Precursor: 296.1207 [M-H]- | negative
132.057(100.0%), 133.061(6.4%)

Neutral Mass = 297.1277
Formula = C17H16FN3O
Groups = amide; benzene ring; imidazole; aryl fluoride
Smiles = CC(CC(=O)Nc1nc2ccccc2[nH]1)c1ccc(F)cc1
Instrument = Bruker timsTOF Pro 2
Collision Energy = 40 eV
Ccs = 168.8
